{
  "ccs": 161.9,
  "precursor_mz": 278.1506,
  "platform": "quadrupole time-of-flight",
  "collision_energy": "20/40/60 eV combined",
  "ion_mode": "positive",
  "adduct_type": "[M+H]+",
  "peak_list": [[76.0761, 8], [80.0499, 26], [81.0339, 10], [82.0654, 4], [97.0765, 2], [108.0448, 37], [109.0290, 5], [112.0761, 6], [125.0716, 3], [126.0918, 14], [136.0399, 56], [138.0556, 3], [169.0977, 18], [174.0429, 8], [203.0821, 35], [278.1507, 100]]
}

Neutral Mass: 277.1426
Formula: C14H19N3O3
Groups: amide; tertiary amine; morpholine; pyrrolidine
Smiles: CN1CCOC2CN(C(=O)c3ocnc3C3CC3)CC21
Name: 5-[(4aS,7aR)-4-methyl-octahydropyrrolo[3,4-b][1,4]oxazine-6-carbonyl]-4-cyclopropyl-1,3-oxazole
